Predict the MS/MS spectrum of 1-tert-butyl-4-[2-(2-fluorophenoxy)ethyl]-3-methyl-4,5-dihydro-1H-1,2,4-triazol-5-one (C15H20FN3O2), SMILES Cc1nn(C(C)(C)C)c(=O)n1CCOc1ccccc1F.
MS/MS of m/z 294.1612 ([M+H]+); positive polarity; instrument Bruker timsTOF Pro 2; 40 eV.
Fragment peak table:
M/Z	Rel. Int.
83.025	8
91.055	20
95.030	8
100.051	100
101.049	5
109.046	21
111.025	2
111.061	15
119.050	5
121.045	3
126.067	2
139.056	35
Ion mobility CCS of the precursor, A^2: 166.8
